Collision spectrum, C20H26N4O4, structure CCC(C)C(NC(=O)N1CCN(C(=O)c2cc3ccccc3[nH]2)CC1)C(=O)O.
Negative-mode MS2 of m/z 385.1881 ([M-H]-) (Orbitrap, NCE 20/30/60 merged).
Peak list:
above 30% of base peak	41.998 / 156.065
5-30%	113.060 / 116.050 / 228.112
below 5%	80.050 / 82.065 / 385.186
